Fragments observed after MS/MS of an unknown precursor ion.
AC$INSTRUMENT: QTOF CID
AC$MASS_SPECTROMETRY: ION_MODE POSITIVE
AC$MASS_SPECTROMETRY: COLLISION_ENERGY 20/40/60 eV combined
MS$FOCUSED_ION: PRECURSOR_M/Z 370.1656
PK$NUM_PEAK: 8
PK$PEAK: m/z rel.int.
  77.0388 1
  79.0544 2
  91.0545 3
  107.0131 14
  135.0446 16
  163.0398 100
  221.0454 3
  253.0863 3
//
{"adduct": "[M+H]+", "formula": "C21H23NO5", "rdbe": "11", "smiles": "CC(C)N(Cc1ccccc1)C(=O)COC(=O)c1ccc2c(c1)OCCO2"}
